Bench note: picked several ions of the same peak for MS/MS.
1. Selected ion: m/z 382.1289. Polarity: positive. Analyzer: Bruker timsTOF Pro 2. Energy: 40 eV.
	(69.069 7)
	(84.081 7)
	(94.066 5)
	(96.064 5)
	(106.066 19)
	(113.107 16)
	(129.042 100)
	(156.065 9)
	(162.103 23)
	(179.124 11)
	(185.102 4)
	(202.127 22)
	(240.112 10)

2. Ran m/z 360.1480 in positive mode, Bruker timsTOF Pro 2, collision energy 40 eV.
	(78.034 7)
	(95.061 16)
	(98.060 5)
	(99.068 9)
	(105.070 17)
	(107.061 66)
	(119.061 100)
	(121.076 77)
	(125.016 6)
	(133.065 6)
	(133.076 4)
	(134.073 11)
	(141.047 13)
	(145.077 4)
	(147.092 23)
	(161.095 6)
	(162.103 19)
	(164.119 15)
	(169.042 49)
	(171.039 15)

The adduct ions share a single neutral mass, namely 359.1397 from 382.1289 as [M+Na]+, 359.1407 from 360.1480 as [M+H]+.
1. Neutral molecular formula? C19H22ClN3O2
2. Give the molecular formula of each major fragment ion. from the [M+Na]+ precursor, 240.112 C12H15N3NaO+, 162.103 C9H12N3+, 129.042 C6H6N2Na+, 113.107 C6H13N2+, 106.066 C7H8N+
3. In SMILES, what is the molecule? Cc1ccc(Cl)c(OC(C)C(=O)N2CCN(c3ccccn3)CC2)c1
